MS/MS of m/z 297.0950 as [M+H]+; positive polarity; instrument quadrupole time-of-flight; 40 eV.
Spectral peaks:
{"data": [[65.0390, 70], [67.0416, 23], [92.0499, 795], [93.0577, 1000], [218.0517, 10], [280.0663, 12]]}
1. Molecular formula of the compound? C16H10F2N4
2. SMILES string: N#Cc1cnc2c(F)cc(F)cc2c1NCc1cccnc1
